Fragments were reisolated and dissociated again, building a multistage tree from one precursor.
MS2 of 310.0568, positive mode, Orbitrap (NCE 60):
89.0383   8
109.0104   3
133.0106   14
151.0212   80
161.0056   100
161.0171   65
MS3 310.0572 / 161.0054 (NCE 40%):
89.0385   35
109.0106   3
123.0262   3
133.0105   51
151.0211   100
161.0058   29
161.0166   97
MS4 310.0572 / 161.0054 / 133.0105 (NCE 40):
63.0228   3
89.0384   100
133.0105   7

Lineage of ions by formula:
C14H16NO3S2+, minus C5H11NO2S gives C9H5OS+, minus CO gives C8H5S+
adduct: [M+H]+
formula: C14H15NO3S2
smiles: CS(=O)(=O)C1CCN(C(=O)c2ccc3sccc3c2)C1
